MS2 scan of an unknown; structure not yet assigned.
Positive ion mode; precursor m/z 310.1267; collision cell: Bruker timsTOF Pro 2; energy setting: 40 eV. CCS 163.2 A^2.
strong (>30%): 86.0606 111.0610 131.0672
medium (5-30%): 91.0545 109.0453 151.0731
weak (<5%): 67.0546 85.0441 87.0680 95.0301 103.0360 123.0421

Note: [M+H]+ assumed; M = 310.1267 - 1.0073 = 309.1194 Da.
34 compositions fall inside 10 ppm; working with C13H18F3NO4 (+2.0 ppm; RDBE 4).
MS2 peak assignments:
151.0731 C7H10F3+, loss of C6H9NO4
131.0672 C7H9F2+, loss of C6H10FNO4
123.0421 C5H6F3+, loss of C8H13NO4
111.0610 C7H8F+, loss of C6H11F2NO4
109.0453 C7H6F+, loss of C6H13F2NO4
103.0360 C5H5F2+, loss of C8H14FNO4
91.0545 C7H7+, loss of C6H12F3NO4
86.0606 C4H8NO+, loss of C9H11F3O3
67.0546 C5H7+, loss of C8H12F3NO4
Product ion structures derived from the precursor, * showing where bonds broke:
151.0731 *C1CCCC(C(F)(F)F)C1
86.0606 *C1COCCN1*
Solution: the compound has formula C13H18F3NO4 and SMILES O=C(O)C1COCCN1C(=O)C1CCCC(C(F)(F)F)C1.
Why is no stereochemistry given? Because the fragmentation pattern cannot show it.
